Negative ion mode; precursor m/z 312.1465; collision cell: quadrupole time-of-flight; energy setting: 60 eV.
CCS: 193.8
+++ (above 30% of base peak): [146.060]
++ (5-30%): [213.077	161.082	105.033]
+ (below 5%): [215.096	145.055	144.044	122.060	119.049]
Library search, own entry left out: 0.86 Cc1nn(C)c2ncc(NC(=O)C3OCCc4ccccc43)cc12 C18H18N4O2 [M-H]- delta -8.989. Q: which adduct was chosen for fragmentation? [M-H]-. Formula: C16H19N5O2. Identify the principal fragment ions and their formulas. 213.077 C11H9N4O-; 161.082 C8H9N4-; 122.060 C7H8NO-; 105.033 C7H5O-. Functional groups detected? amide; lactam; pyridine; pyrazole. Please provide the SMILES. Cc1nn(C)c2ncc(NC(=O)C3CC(=O)N(C4CC4)C3)cc12.
